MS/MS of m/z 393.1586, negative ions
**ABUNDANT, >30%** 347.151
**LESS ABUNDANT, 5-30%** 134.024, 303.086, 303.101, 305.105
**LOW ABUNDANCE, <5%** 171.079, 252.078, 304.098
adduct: [M+HCOO]-
formula: C20H20N4O2
fragments: 347.151 C20H19N4O2-, 305.105 C17H13N4O2-, 303.086 C17H11N4O2-, 134.024 C7H4NO2-
rdbe: 13
groups: amide, aniline nitrogen, benzene ring, pyrimidine
smiles: c1ccnc(Nc2cccc(C(=O)Nc3cccc(OC(C)C)c3)c2)n1
instrument: Bruker timsTOF Pro 2
collision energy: stepped 20/40/60 eV
ccs: 202.6
